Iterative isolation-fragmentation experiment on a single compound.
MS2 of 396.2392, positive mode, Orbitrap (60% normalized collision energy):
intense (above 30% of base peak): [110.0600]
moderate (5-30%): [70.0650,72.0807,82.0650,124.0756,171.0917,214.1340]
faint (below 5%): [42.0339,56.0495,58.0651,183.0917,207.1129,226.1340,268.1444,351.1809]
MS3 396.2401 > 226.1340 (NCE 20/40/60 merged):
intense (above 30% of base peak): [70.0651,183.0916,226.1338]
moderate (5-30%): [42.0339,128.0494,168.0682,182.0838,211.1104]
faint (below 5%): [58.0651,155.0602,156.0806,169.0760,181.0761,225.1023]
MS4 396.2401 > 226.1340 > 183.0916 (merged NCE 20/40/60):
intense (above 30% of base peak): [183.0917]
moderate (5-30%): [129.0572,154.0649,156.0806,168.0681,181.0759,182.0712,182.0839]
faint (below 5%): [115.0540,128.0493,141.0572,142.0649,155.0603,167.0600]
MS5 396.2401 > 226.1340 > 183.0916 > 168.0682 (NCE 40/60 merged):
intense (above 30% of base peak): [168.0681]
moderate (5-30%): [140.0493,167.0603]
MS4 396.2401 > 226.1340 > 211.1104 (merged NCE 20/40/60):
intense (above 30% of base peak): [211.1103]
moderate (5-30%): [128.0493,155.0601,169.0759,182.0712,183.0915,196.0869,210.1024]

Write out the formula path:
C22H30N5O2+ -(C8H14N2O2)-> C14H16N3+ -(C2H5N)-> C12H11N2+ -(CH3)-> C11H8N2+
C22H30N5O2+ -(C8H14N2O2)-> C14H16N3+ -(CH3)-> C13H13N3+
Precursor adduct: [M+H]+. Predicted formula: C22H29N5O2. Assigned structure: N1(c2ccnc3ccccc23)CCN(C(=O)C2CC(=O)N(CCN(C)C)C2)CC1.
